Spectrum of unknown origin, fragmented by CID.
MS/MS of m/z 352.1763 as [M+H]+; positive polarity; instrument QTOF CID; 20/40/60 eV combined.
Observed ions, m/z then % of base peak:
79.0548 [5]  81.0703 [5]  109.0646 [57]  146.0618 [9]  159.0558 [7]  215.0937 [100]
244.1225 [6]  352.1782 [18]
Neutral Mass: 351.1695
Precursor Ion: C19H22N5O2+
Formula: C19H21N5O2
Smiles: Cc1ccc2c(c1)c(=O)n(C)c1nnc(CNC(C)c3ccc(C)o3)n21
Name: 4,7-dimethyl-1-({[1-(5-methylfuran-2-yl)ethyl]amino}methyl)-4H,5H-[1,2,4]triazolo[4,3-a]quinazolin-5-one
